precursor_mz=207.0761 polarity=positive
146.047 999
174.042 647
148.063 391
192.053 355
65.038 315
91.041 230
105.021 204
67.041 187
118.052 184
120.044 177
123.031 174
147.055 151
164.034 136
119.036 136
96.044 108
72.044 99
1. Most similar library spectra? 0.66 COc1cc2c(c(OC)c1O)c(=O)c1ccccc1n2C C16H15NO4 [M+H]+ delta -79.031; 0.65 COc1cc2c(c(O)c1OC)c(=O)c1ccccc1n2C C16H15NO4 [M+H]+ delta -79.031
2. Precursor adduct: [M+H]+
3. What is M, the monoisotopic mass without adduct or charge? 206.0691
4. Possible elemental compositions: C8H12F2N2S (-0.5 ppm), C10H10N2O3 (-1.5 ppm), C5H11ClN6O (+2.6 ppm), C5H10F4N2O2 (+4.8 ppm)
5. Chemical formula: C10H10N2O3
6. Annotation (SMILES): CN(C)c1nc2cccc(C(=O)O)c2o1
7. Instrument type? Orbitrap ID-X
8. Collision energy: NCE 60
